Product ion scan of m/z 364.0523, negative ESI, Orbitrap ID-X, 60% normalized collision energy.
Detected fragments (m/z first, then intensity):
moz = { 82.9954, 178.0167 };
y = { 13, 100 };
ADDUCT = [M+HCOO]-
FORMULA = C15H14ClN3OS
GROUPS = alcohol; benzene ring; thiophene; pyrimidine; aryl chloride
SMILES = OC(CCNc1ncnc2ccc(Cl)cc12)c1ccsc1
